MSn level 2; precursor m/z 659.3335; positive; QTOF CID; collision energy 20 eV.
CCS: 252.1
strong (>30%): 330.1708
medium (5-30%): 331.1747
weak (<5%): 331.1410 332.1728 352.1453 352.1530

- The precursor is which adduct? [2M+H]+
- What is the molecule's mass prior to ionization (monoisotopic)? 329.1627
- Determine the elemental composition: C19H23NO4
- Product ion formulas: 330.1708 C19H24NO4+
